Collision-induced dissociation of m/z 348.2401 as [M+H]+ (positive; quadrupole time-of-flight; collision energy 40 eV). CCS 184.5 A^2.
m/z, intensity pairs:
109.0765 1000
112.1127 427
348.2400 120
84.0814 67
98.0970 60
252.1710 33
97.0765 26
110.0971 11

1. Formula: C18H29N5O2
2. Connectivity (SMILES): Cc1c(CNC(=O)C2CC(=O)N(CC3CCCN3CC)C2)cnn1C
3. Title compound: N-[(1,5-dimethyl-1H-pyrazol-4-yl)methyl]-1-[(1-ethylpyrrolidin-2-yl)methyl]-5-oxopyrrolidine-3-carboxamide
